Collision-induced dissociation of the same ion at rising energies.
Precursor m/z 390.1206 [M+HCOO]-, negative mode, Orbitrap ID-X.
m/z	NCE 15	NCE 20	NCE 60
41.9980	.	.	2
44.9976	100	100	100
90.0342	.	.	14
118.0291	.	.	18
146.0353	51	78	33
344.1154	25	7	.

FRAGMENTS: 344.1154 C19H14N5O2-; 146.0353 C7H4N3O-
FORMULA: C19H15N5O2
SMILES: O=C(NCCn1nnc2ccccc2c1=O)c1ccc2ncccc2c1
